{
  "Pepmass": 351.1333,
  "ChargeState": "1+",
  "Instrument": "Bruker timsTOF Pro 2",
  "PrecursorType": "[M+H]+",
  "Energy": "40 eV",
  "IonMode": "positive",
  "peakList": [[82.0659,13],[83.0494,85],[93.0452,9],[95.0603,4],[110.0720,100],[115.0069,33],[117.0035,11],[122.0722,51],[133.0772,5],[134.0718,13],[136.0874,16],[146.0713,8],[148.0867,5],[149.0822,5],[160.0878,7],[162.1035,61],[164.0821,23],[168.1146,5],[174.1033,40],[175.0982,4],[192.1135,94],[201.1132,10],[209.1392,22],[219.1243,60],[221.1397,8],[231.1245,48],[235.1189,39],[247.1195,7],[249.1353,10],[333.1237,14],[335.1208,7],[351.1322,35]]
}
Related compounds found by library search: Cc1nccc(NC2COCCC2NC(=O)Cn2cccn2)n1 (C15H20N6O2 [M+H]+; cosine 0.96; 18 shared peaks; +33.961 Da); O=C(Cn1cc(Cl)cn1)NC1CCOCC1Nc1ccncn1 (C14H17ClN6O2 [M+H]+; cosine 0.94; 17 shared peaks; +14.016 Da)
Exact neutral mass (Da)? 350.1258
Chemical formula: C15H19ClN6O2
Any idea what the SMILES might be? Cc1nccc(NC2COCCC2NC(=O)Cn2cc(Cl)cn2)n1
